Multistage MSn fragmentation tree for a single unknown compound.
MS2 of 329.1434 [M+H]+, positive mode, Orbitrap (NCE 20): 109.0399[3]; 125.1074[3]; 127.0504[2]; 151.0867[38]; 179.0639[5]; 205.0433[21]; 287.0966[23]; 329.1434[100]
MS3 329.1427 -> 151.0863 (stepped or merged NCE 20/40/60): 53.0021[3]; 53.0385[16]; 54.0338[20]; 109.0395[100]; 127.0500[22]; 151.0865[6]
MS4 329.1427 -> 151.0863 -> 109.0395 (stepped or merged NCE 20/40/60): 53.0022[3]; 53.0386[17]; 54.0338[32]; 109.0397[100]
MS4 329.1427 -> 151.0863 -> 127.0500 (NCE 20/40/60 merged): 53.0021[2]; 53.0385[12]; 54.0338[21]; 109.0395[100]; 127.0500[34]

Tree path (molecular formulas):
C17H21N4OS+ -(C9H10N2S)-> C8H11N2O+ -(C3H6)-> C5H5N2O+
{"formula": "C17H20N4OS", "smiles": "Cc1cc(C(=O)Nc2nc3c(C)ccc(C)c3s2)n(C(C)C)n1"}
